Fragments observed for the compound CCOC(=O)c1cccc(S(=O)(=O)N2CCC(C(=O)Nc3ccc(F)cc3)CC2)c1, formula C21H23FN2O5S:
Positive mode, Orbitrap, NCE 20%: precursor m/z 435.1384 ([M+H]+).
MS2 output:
213.0221:23 242.0481:352 296.0951:999 324.0899:385
